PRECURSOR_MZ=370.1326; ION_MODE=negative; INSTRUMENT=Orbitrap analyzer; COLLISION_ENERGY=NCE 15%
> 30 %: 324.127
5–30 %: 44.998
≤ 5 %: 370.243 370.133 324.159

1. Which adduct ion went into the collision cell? [M+HCOO]-
2. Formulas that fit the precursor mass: C16H23NO4S (-1.2 ppm), C14H17F2N5O2 (-2.0 ppm), C9H23N7O2S2 (-3.3 ppm); 18 CHNOPSFCl formulas within 5 ppm
3. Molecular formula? C16H23NO4S
4. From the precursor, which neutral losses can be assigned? CH2O2 (formic acid from the adduct) to 324.127
5. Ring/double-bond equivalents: 6
6. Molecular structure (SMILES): O=C(NCc1ccc(C)c(S(C)(=O)=O)c1)C1(C(C)C)COC1
